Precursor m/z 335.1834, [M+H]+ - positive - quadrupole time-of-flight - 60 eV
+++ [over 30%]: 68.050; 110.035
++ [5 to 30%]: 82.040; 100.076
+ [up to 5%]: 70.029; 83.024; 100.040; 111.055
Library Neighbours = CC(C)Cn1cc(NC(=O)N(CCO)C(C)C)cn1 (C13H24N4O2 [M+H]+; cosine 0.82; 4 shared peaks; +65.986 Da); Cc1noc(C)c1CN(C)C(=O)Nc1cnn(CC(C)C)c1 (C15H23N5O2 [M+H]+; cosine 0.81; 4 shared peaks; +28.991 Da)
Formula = C15H22N6O3
Precursor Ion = C15H23N6O3+
Fragments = 110.035 C4H4N3O+; 100.076 C5H10NO+; 83.024 C3H3N2O+; 82.040 C3H4N3+; 68.050 C4H6N+
Groups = methoxy, urea, pyrrolidine, pyrazole
Smiles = COC1CC(c2nc(C)no2)N(C(=O)Nc2ccnn2C(C)C)C1
